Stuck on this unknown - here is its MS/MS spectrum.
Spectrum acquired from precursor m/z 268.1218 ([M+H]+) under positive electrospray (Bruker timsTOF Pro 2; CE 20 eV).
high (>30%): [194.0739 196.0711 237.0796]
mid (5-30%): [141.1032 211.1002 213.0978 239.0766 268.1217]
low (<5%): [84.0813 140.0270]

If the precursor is [M+H]+, then M = 268.1218 - 1.0073 = 267.1145 Da.
formula_candidates=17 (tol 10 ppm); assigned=C13H18ClN3O; error=+2.6 ppm; rdbe=6
How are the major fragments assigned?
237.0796 C12H14ClN2O+, loss of methylamine (CH5N)
211.1002 C11H16ClN2+, loss of C2H3NO
194.0739 C11H13ClN+, loss of C2H6N2O
141.1032 C7H13N2O+, loss of C6H6ClN
Result: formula C13H18ClN3O, SMILES CNC(=O)NC1CCCN(c2ccccc2Cl)C1
